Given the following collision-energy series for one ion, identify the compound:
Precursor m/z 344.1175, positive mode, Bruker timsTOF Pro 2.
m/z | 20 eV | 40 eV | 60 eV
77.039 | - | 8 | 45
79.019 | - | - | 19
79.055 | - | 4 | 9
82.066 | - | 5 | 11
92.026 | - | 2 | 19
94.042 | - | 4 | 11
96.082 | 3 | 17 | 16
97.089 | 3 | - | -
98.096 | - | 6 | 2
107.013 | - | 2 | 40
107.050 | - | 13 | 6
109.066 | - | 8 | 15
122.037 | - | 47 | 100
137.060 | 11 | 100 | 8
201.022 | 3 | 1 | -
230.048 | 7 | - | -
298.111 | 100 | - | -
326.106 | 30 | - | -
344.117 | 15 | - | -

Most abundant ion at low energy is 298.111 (C14H20NO4S+); at high energy it is 122.037 (C7H6O2+).
1. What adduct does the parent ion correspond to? [M+H]+
2. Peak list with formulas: 326.106 C15H20NO5S+, 298.111 C14H20NO4S+, 137.060 C8H9O2+, 122.037 C7H6O2+, 109.066 C7H9O+, 107.050 C7H7O+, 107.013 C6H3O2+, 96.082 C6H10N+
3. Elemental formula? C15H21NO6S
4. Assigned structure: c1(OC)cc(OC)cc(S(=O)(=O)N2CCC(C(=O)O)C(C)C2)c1
